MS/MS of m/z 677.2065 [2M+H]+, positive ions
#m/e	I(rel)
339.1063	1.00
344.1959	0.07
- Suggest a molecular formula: C15H13F3N4O2
- Which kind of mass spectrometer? Bruker timsTOF Pro 2
- Energy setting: 20 eV
- Collision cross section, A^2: 243.9
